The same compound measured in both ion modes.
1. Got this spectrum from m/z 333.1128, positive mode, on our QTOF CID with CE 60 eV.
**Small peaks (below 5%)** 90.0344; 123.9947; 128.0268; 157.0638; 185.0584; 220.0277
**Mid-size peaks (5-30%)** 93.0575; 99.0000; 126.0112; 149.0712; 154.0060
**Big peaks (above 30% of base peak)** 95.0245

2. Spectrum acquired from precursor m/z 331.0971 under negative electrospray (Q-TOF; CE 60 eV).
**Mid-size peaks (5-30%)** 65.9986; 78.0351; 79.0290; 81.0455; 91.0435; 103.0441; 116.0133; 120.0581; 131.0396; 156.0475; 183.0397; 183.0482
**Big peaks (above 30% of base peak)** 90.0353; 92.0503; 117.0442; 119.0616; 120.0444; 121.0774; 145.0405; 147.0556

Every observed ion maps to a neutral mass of 332.1055 from 333.1128 as [M+H]+, 332.1044 from 331.0971 as [M-H]-.
FORMULA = C16H17ClN4O2
FRAGMENTS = from the [M+H]+ precursor, 154.0060 C7H5ClNO+, 149.0712 C8H9N2O+, 126.0112 C6H5ClN+, 95.0245 C4H3N2O+, 93.0575 C6H7N+
SMILES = CNC(=O)c1cc(NC(=O)c2cnn(CC3CC3)c2)ccc1Cl
